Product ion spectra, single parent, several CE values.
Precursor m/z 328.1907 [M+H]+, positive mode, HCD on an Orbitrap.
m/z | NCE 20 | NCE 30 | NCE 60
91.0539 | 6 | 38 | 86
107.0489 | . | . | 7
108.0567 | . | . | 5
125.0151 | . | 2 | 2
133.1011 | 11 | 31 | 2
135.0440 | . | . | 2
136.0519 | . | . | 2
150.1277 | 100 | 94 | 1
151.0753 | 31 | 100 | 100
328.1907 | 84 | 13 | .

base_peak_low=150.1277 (C10H16N+); base_peak_high=151.0753 (C9H11O2+)
Which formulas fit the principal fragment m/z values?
151.0753 C9H11O2+; 150.1277 C10H16N+; 133.1011 C10H13+; 91.0539 C7H7+
Formula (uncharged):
C20H25NO3
Connectivity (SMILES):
C(CCc1ccccc1)CNC(=O)Cc1ccc(OC)c(OC)c1
